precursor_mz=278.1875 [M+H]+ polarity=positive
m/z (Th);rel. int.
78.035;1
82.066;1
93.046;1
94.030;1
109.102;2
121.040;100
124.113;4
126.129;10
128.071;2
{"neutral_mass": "277.1790", "formula": "C15H23N3O2", "fragments": "126.129 C8H16N+, 124.113 C8H14N+, 121.040 C6H5N2O+", "smiles": "CCCC1(COC)CCCN1C(=O)Nc1cccnc1", "instrument": "Bruker timsTOF Pro 2", "collision_energy": "40 eV"}
